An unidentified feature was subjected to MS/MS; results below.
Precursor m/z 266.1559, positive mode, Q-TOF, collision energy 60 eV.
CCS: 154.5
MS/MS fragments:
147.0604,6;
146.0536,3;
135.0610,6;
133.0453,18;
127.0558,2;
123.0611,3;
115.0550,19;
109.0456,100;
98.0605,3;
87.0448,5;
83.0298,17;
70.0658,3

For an [M+H]+ ion, the uncharged species has mass 266.1559 - 1.0073 = 265.1486 Da.
Even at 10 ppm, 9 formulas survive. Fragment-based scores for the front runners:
C8H20FN7S +0.5 ppm, 22%
C15H20FNO2 +3.1 ppm, 100%
C8H17F2N7O +8.9 ppm, 42%
C15H20FNO2 explains m/z 87.0448 as C4H7O2+, a fragment for which C8H17F2N7O has no subformula.
The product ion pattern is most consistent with C15H20FNO2 (mass error +3.1 ppm, RDBE 6).
Top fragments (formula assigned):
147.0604 C10H8F+, loss of C5H13NO2
135.0610 C9H8F+, loss of C6H13NO2
133.0453 C9H6F+, loss of C6H15NO2
109.0456 C7H6F+, loss of C8H15NO2; fluorobenzyl
87.0448 C4H7O2+, loss of C11H14FN
70.0658 C4H8N+, loss of C11H13FO2; pyrrolinium (proline/pyrrolidine immonium)
Portions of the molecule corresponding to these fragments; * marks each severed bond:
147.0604 *CCC(*)Cc1cccc(F)c1
135.0610 *CC(*)Cc1cccc(F)c1
133.0453 *CC(*)Cc1cccc(F)c1
109.0456 *Cc1cccc(F)c1
This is 4-{2-[(3-fluorophenyl)methyl]pyrrolidin-1-yl}butanoic acid (C15H20FNO2): O=C(O)CCCN1CCCC1Cc1cccc(F)c1
